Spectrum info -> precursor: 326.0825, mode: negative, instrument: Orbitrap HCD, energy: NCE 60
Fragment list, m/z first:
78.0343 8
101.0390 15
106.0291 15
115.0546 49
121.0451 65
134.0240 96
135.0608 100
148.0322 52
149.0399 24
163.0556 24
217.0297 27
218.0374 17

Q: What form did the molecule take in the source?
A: [M-H]-
Q: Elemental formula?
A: C18H14FNO4
Q: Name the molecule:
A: 4-acetyl-5-(3-fluorophenyl)-3-hydroxy-1-(4-hydroxyphenyl)-1,5-dihydro-2H-pyrrol-2-one
Q: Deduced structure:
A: CC(=O)C1=C(O)C(=O)N(c2ccc(O)cc2)C1c1cccc(F)c1
